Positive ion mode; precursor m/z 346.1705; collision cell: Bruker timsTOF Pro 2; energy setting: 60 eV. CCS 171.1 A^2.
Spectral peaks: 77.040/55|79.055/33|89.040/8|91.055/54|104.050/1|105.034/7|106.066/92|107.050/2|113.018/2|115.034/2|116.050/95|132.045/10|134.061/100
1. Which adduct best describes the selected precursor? [M+H]+
2. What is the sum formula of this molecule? C17H23N5OS
3. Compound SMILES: CCc1nsc(N2CCCN(C(=O)c3ccccc3NC)CC2)n1
